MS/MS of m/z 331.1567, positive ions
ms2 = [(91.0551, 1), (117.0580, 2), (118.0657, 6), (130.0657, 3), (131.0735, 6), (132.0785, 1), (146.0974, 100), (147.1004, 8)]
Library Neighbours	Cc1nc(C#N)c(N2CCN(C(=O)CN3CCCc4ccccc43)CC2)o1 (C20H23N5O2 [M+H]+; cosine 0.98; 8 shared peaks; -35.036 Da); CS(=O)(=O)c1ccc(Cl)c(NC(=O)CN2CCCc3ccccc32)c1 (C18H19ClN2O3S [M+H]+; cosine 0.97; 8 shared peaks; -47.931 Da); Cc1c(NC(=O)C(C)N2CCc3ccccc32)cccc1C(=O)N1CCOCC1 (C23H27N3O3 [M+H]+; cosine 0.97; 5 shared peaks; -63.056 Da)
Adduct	[M+H]+
Candidate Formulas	C9H21ClF2N8O (-0.2 ppm), C20H18N4O (+4.1 ppm), C13H28Cl2N2O3 (+5.2 ppm), C13H15FN10 (+8.8 ppm); 49 CHNOPSFCl formulas within 10 ppm
Formula	C20H18N4O
Rdbe	14
Smiles	N#CCn1c(CN2CCCc3ccccc32)nc2ccccc2c1=O
Instrument	Bruker timsTOF Pro 2
Collision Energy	40 eV
Ccs	180.9
